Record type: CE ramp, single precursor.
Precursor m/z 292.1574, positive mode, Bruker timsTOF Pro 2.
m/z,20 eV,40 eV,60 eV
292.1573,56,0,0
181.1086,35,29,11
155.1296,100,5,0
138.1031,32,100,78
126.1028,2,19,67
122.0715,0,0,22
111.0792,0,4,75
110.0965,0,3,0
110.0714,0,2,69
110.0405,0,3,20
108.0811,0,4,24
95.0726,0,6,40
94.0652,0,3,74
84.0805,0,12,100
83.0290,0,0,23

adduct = [M+H]+
formula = C14H18FN5O
smiles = CC(C)c1nnc(CNC(=O)Nc2ccccc2F)n1C
